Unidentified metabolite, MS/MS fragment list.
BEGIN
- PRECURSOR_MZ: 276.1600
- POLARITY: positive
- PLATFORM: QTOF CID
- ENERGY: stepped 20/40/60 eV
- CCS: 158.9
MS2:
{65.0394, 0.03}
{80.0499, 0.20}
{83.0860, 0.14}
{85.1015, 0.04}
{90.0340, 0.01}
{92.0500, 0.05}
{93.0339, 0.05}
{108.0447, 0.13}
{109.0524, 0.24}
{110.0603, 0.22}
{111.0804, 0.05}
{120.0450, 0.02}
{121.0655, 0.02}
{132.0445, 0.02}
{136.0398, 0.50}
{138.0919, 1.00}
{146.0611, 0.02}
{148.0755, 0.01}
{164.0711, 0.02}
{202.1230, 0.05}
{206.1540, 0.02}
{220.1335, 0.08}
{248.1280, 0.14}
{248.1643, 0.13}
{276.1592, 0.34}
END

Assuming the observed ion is [M+H-H2O]+, M is 276.1600 + 17.0033 = 293.1633 Da.
The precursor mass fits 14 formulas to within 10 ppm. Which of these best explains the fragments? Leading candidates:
C9H23N7O2S -0.4 ppm, 95%
C16H23NO4 +2.0 ppm, 100%
C11H24ClN5O2 +4.9 ppm, 90%
C10H24N5O3P +5.5 ppm, 81%
C9H20FN7O3 +7.2 ppm, 82%
Scoring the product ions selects C16H23NO4 (mass error +2.0 ppm, RDBE 6).
Annotated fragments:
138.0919 C8H12NO+, loss of C8H10O2
136.0398 C7H6NO2+, loss of C9H16O
110.0603 C6H8NO+, loss of C10H14O2
109.0524 C6H7NO+, loss of C10H15O2
80.0499 C5H6N+, loss of C11H16O3
Formula C16H23NO4 - structure CCOc1ccccc1NC(=O)CC(CC)(CC)C(=O)O.
